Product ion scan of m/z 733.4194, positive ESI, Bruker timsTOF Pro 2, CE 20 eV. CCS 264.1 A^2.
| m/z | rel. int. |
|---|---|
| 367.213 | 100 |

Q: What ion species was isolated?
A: [2M+H]+
Q: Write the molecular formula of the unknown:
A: C21H26N4O2
Q: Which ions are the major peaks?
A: 367.213 C21H27N4O2+
